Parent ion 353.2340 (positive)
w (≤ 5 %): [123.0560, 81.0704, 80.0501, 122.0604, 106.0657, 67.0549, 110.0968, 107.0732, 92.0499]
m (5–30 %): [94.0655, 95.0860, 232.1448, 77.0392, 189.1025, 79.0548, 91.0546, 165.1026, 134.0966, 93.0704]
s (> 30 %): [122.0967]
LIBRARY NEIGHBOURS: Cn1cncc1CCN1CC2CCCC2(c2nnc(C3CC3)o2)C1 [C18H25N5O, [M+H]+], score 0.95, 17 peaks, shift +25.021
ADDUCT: [M+H]+
CANDIDATE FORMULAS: C13H30ClFN8 (+0.4 ppm), C21H28N4O (+1.2 ppm), C21H36S2 (+2.5 ppm); 27 CHNOPSFCl formulas within 10 ppm
FORMULA: C21H28N4O
SMILES: Cc1cnc(CCN2CC3CCCC3(c3nnc(C4CC4)o3)C2)c(C)c1
INSTRUMENT: Bruker timsTOF Pro 2
COLLISION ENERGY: 60 eV
CCS: 187.7
